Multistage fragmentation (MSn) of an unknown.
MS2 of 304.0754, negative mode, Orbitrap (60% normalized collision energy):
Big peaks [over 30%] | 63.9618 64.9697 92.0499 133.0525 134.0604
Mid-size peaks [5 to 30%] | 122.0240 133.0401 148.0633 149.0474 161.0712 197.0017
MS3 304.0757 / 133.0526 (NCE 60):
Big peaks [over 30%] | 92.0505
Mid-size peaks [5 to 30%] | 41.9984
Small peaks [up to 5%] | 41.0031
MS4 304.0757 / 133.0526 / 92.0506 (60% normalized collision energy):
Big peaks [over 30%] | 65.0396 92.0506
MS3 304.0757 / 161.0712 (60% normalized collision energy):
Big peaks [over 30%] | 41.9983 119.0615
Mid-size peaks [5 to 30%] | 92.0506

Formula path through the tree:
C14H14N3O3S-, minus C6H7N2O2S gives C8H7NO-, minus C2HO gives C6H6N-
- Precursor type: [M-H]-
- What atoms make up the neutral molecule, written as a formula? C14H15N3O3S
- Enter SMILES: CC(=O)Nc1ccc(S(=O)(=O)NCc2cccnc2)cc1
